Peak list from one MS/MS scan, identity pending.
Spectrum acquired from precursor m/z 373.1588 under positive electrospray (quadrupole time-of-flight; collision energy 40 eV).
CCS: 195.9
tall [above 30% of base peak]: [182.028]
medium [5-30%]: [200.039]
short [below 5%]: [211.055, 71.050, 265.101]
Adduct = [M+H]+
Fragments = 182.028 C8H8NO2S+, 71.050 C4H7O+
Formula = C20H24N2O3S
Rdbe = 10
Groups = amide; benzene ring; piperidine; thiazole
Smiles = C1CCOC1c1nc(C(=O)N2CCC(Oc3ccc(C)cc3)CC2)cs1
Name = 4-(4-methylphenoxy)-1-[2-(oxolan-2-yl)-1,3-thiazole-4-carbonyl]piperidine
